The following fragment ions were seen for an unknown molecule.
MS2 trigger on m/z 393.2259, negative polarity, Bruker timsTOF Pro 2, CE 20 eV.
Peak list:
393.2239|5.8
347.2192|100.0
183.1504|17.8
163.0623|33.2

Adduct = [M+HCOO]-
Fragments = 347.2192 C17H27N6O2-, 183.1504 C10H19N2O-, 163.0623 C7H7N4O-
Neutral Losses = CH2O2 (formic acid from the adduct) to 347.2192
Formula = C17H28N6O2
Smiles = C1C(CNC(=O)C(C)C)CCCN1C(=O)NCCNc1ncccn1
